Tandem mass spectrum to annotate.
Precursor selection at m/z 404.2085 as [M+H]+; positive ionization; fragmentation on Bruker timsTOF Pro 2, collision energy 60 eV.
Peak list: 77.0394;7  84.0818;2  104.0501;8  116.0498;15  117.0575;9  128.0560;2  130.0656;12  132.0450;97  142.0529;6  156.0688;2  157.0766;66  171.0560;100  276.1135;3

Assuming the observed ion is [M+H]+, M is 404.2085 - 1.0073 = 403.2012 Da.
Taking C23H25N5O2 from the 78 candidates at 10 ppm (+1.0 ppm error, RDBE 14).
How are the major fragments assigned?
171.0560 C10H7N2O+, loss of C13H19N3O
157.0766 C10H9N2+, loss of C13H17N3O2
132.0450 C8H6NO+, loss of C15H20N4O
130.0656 C9H8N+, loss of C14H18N4O2
116.0498 C8H6N+, loss of C15H20N4O2
The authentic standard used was 1-{[2-(1-phenyl-1H-pyrazole-3-amido)phenyl]methyl}piperidine-3-carboxamide, C23H25N5O2, SMILES C(=O)(Nc1ccccc1CN1CCCC(C(N)=O)C1)c1ccn(-c2ccccc2)n1.
